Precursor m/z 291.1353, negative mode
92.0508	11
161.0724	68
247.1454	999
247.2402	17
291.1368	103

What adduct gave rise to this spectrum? [M-H]-. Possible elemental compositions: C15H26ClFS (-0.7 ppm), C15H20N2O4 (+0.9 ppm), C12H21FN2O5 (-3.0 ppm), C9H21N6O3P (+4.5 ppm), C14H23F2O2P (+7.5 ppm); 23 CHNOPSFCl formulas within 10 ppm. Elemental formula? C15H20N2O4. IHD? 7. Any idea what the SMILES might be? Cc1nc(C(=O)NCCOC2CCCC2)ccc1C(=O)O. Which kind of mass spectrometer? Bruker timsTOF Pro 2. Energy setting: 20 eV. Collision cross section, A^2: 182.1.
